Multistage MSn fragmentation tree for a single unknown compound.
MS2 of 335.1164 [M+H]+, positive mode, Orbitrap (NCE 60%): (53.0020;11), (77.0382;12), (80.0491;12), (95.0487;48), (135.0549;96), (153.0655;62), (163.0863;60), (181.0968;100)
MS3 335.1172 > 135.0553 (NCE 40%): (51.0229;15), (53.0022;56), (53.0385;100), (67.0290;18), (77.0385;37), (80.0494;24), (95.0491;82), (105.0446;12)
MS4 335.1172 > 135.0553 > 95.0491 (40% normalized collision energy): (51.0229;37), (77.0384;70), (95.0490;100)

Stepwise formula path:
C15H19N4O3S+ -(C8H12N2O2S)-> C7H7N2O+ -(CN2)-> C6H7O+
- What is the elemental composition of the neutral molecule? C15H18N4O3S
- Proposed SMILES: CCn1nc(C(=O)Nc2ccnc(S(C)(=O)=O)c2)cc1C1CC1
